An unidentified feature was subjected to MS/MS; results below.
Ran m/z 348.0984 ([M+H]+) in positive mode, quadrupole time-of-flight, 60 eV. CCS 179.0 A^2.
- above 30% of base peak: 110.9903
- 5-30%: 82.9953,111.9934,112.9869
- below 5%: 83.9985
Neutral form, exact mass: 347.0904. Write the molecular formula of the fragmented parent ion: C17H16F2N3OS+. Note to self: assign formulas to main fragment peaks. 110.9903 C5H3OS+, 82.9953 C4H3S+. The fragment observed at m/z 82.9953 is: C4H3S+. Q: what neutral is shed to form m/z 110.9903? C12H13F2N3. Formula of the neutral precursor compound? C17H15F2N3OS. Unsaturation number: 11. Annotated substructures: amide, aniline nitrogen, nitrile, benzene ring, thiophene, aryl fluoride. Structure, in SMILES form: N#Cc1cc(F)c(N2CCCN(C(=O)c3ccsc3)CC2)c(F)c1.
